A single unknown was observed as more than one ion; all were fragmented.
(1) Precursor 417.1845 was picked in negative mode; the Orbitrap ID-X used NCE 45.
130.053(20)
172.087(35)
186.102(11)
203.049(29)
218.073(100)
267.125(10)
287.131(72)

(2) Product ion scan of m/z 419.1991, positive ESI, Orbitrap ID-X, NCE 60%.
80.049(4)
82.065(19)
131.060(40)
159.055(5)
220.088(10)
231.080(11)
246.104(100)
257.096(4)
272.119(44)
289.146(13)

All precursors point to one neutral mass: 418.1918 from 417.1845 as [M-H]-, 418.1918 from 419.1991 as [M+H]+.
formula	C23H23FN6O
fragments	from the [M+H]+ precursor, 289.146 C15H18FN4O+, 272.119 C15H15FN3O+, 246.104 C13H13FN3O+, 131.060 C8H7N2+, 82.065 C5H8N+
smiles	COc1ccc(-c2ncnc(N3CCN(Cc4nc5ccccc5[nH]4)CC3)c2F)cc1
